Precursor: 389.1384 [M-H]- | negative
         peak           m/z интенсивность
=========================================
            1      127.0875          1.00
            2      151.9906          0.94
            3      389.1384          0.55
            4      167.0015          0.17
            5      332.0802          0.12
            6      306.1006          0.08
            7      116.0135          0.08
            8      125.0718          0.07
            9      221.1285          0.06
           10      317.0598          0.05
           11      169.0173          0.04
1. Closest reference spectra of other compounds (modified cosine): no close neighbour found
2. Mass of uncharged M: 390.1459
3. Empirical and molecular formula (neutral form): C19H23ClN4O3
4. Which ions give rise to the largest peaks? 167.0015 C7H4ClN2O-; 151.9906 C7H3ClNO-; 127.0875 C6H11N2O-
5. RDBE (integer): 10
6. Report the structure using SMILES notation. CN(CC(=O)NC1CC1)C(=O)C1CCN(c2noc3ccc(Cl)cc23)CC1
7. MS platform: Orbitrap ID-X
8. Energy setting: merged NCE 20/30/60
